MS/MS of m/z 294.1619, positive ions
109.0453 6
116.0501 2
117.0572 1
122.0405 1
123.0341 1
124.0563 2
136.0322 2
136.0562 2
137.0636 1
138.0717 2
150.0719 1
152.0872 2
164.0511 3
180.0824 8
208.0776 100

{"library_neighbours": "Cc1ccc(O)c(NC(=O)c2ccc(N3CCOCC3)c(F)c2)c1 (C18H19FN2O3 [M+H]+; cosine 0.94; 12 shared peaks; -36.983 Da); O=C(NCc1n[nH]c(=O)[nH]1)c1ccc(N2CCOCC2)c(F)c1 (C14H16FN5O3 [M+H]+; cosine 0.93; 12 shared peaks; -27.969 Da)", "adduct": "[M+H]+", "formula": "C15H20FN3O2", "fragments": "208.0776 C11H11FNO2+, 180.0824 C10H11FNO+, 109.0453 C7H6F+", "diagnostic_ions": "109.0453 = fluorobenzyl", "rdbe": "7", "groups": "amide, secondary amine, aniline nitrogen, benzene ring, piperazine, morpholine, aryl fluoride", "name": "4-[2-fluoro-4-(piperazine-1-carbonyl)phenyl]morpholine", "smiles": "C1CN(C(=O)c2ccc(N3CCOCC3)c(F)c2)CCN1", "instrument": "Bruker timsTOF Pro 2", "collision_energy": "40 eV", "ccs": "171.6"}
